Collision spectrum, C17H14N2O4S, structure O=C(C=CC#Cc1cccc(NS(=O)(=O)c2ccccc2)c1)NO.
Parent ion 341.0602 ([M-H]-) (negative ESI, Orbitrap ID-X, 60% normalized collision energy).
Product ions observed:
63.9619 = 229 [O2S-]
93.0341 = 233
140.0501 = 119 [C10H6N-]
141.0011 = 246 [C6H5O2S-]
183.0557 = 205 [C11H7N2O-]
214.0656 = 105
216.0812 = 222
280.0428 = 999 [C16H10NO2S-]
